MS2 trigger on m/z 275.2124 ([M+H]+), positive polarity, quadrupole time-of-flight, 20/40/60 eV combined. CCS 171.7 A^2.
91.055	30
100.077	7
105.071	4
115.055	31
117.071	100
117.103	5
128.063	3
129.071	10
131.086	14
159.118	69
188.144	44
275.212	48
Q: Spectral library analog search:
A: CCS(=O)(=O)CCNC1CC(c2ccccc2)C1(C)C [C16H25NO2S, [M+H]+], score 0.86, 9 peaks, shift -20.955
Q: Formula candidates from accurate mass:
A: C14H27FN2O2 (-1.9 ppm), C17H26N2O (+2.2 ppm), C15H31O2P (-3.8 ppm), C16H31ClO (-4.4 ppm), C10H23FN8 (+7.9 ppm)
Q: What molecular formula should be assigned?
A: C17H26N2O
Q: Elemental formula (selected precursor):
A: C17H27N2O+
Q: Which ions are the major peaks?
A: 188.144 C13H18N+, 159.118 C12H15+, 131.086 C10H11+, 129.071 C10H9+, 117.071 C9H9+, 115.055 C9H7+, 100.077 C5H10NO+, 91.055 C7H7+
Q: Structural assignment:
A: CC(C)(CNC1CC(c2ccccc2)C1(C)C)C(N)=O
